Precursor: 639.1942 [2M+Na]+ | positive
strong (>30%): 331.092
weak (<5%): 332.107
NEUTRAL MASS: 308.1017
FORMULA: C15H20N2OS2
PRECURSOR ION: C30H40N4NaO2S4+
INSTRUMENT: Bruker timsTOF Pro 2
COLLISION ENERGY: 20/40/60 eV combined
CCS: 237.4
